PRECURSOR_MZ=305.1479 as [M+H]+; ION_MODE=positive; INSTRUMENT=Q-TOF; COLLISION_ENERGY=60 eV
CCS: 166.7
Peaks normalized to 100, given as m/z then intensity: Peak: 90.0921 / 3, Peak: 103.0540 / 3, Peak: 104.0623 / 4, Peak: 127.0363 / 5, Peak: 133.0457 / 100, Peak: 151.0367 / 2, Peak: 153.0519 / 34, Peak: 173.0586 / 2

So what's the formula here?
C14H19F3N2O2
Molecular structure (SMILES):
C(=O)(NC(CC)CO)NC(C)c1ccc(C(F)(F)F)cc1
